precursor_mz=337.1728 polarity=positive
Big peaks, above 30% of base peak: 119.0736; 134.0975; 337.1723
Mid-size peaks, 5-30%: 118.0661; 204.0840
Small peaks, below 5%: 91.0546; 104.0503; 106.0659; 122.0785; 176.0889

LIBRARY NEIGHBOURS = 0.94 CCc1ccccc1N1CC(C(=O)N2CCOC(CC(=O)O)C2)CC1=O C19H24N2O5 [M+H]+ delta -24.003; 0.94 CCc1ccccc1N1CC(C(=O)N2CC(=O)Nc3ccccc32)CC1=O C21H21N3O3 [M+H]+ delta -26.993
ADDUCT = [M+H]+
FORMULA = C18H22F2N2O2
FRAGMENTS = 204.0840 C9H12F2NO2+
DIAGNOSTIC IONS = 91.0546 = benzyl/tropylium
SMILES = CCc1ccccc1N1CC(C(=O)N2CC(CC(F)F)C2)CC1=O
INSTRUMENT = Bruker timsTOF Pro 2
COLLISION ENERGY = stepped 20/40/60 eV
CCS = 181.3
